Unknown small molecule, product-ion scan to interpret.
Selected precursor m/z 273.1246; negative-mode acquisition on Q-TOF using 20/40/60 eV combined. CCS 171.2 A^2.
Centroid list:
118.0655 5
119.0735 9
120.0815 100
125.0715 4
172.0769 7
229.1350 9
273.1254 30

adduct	[M-H]-
formula	C15H18N2O3
smiles	Cc1ccc(NCc2c(C)noc2C)c(C)c1C(=O)O
